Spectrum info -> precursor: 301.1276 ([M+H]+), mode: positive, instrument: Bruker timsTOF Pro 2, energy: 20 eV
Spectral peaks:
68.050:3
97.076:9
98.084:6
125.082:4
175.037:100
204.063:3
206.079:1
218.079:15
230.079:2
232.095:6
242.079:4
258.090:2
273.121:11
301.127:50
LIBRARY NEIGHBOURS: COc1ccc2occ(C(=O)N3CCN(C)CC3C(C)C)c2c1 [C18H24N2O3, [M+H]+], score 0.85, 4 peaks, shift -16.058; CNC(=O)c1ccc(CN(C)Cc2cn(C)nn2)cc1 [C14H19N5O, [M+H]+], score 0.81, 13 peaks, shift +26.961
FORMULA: C13H15F3N4O
FRAGMENTS: 218.079 C10H11F3NO+, 204.063 C9H9F3NO+, 175.037 C8H6F3O+, 125.082 C5H9N4+
SMILES: CN(Cc1ccc(OC(F)(F)F)cc1)Cc1cn(C)nn1
